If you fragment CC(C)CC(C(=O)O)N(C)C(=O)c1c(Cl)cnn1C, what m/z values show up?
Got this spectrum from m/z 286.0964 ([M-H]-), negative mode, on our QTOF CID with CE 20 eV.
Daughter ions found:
115.006 100 C4H4ClN2-
286.097 77 C12H17ClN3O3-
242.107 50 C11H17ClN3O-
171.020 15
100.991 14 C3H2ClN2-
87.997 12
170.082 4 C8H12NO3-
126.092 3 C7H12NO-
135.043 2
CCS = 162.4
